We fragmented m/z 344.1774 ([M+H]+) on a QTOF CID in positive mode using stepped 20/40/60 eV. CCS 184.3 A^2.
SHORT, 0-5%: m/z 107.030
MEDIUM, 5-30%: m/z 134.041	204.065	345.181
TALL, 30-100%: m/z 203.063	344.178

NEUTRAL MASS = 343.1696
PRECURSOR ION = C19H23FN3O2+
FRAGMENTS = 203.063 C11H8FN2O+
FORMULA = C19H22FN3O2
RDBE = 10
GROUPS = amide, alcohol, benzene ring, pyrrolidine, pyrazole, aryl fluoride
SMILES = Cn1nc(C(=O)N2CCC3(CO)CCCC23)cc1-c1ccc(F)cc1
